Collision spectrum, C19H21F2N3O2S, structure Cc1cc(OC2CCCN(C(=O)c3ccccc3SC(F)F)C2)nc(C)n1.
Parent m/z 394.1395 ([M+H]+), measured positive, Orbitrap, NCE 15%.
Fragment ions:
125.0707 15 = C6H9N2O+, 187.0024 5 = C8H5F2OS+, 250.0693 2 = C13H13FNOS+, 270.0759 100 = C13H14F2NOS+, 394.1389 16 = C19H22F2N3O2S+
